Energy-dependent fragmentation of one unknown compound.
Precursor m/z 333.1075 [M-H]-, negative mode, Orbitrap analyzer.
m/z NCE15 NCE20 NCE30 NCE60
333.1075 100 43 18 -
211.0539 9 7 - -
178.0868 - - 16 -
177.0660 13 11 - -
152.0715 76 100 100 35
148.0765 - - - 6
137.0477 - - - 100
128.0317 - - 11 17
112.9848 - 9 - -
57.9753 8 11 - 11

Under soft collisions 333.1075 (C17H18FN2O2S-) leads; under hard collisions 137.0477 (C7H7NO2-) leads.
1. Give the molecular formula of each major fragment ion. 152.0715 C8H10NO2-, 137.0477 C7H7NO2-, 57.9753 CNS-
2. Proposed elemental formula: C17H19FN2O2S
3. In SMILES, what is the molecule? COc1cc(NC(=S)NCCc2ccc(F)cc2)cc(OC)c1
